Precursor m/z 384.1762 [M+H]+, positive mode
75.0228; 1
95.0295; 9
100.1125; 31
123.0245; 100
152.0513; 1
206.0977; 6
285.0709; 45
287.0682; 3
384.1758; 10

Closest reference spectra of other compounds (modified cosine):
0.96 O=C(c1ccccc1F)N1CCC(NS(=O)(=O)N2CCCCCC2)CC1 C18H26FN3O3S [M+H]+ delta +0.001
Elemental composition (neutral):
C18H26FN3O3S
Formula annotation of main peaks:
285.0709 C12H14FN2O3S+; 123.0245 C7H4FO+; 100.1125 C6H14N+
Key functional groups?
amide; sulfonamide; benzene ring; piperidine; aryl fluoride
Canonical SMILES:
CC1CCCN(S(=O)(=O)NC2CCN(C(=O)c3ccccc3F)CC2)C1
Can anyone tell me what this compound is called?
N-[1-(2-fluorobenzoyl)piperidin-4-yl]-3-methylpiperidine-1-sulfonamide
Instrument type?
Bruker timsTOF Pro 2
Energy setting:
stepped 20/40/60 eV
Collision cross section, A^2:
183.6
